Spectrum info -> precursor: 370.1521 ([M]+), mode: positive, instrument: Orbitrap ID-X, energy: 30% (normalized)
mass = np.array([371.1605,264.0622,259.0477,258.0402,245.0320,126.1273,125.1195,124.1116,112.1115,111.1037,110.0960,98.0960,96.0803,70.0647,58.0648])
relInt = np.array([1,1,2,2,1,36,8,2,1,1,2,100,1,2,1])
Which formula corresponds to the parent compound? C21H26N2S2. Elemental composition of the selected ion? C21H26N2S2+. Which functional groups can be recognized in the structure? tertiary amine; aniline nitrogen; thioether; benzene ring; piperidine. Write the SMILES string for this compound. CSc1ccc2c(c1)N(CCC1CCCCN1C)c1ccccc1S2.
